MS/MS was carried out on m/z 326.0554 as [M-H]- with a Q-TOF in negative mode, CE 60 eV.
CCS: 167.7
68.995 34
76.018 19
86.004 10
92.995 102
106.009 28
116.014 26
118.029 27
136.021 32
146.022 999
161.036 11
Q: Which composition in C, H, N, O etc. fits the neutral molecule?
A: C14H9F4N3O2
Q: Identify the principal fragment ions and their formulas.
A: 146.022 C6H3F3N-, 136.021 C7H3FNO-, 68.995 CF3-
Q: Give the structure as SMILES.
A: NC(=O)c1ccc(NC(=O)c2cccnc2C(F)(F)F)c(F)c1
